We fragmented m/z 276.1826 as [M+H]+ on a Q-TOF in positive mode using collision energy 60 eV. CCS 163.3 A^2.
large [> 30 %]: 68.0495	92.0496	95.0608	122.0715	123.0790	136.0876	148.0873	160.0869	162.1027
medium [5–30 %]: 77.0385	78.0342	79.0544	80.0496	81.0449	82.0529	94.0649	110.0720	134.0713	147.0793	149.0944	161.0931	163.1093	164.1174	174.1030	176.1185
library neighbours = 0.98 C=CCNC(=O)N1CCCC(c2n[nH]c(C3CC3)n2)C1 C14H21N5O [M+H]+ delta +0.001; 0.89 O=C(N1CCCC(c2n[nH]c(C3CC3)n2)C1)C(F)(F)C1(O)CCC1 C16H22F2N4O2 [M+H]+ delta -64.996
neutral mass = 275.1746
candidate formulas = C14H21N5O (+2.6 ppm), C12H26N3O2P (-3.4 ppm), C13H26ClN3O (-4.1 ppm), C14H29NS2 (+4.3 ppm), C11H25N5OS (-9.7 ppm); 8 CHNOPSFCl formulas within 10 ppm
formula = C14H21N5O
fragments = 162.1027 C9H12N3+, 160.0869 C9H10N3+, 136.0876 C7H10N3+, 122.0715 C6H8N3+, 68.0495 C4H6N+
smiles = O=C(NC1CC1)N1CCCC(c2n[nH]c(C3CC3)n2)C1
